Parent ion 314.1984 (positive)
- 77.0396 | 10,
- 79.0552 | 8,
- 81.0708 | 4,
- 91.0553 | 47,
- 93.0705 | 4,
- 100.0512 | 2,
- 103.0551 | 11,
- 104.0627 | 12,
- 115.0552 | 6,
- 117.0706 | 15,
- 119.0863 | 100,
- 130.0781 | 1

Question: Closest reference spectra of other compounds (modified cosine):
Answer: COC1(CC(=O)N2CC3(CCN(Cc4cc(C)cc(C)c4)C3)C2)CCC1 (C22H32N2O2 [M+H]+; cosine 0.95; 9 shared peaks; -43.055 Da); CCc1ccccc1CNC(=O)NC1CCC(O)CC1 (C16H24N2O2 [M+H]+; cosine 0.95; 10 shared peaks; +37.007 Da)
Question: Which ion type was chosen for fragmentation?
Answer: [M+H]+
Question: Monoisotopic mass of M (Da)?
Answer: 313.1903
Question: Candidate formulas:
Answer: C14H24FN5O2 (-0.9 ppm), C17H23N5O (+2.8 ppm), C11H25F2N5O3 (-4.5 ppm), C9H27N7O3S (+4.8 ppm); 16 CHNOPSFCl formulas within 10 ppm
Question: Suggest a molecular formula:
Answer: C17H23N5O
Question: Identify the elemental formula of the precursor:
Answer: C17H24N5O+
Question: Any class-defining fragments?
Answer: 77.0396 = phenyl
Question: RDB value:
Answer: 9
Question: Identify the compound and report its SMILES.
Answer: Cc1ccc(C2(CNC(=O)Cn3cnnn3)CCCC2)c(C)c1
Question: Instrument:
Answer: Bruker timsTOF Pro 2
Question: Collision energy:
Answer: 60 eV
Question: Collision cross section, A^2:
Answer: 175.5
